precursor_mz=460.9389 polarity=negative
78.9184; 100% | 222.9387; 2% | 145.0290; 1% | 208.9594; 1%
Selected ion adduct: [M-H]-
So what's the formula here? C20H16Br2O3
Diagnostic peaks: 78.9184 = bromide
Give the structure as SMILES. O=C1C(=Cc2ccc(O)c(Br)c2)CCCC1=Cc1ccc(O)c(Br)c1
Which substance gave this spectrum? Histone Acetyltransferase Inhibitor II
Instrument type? Orbitrap ID-X
CE: 60% (normalized)
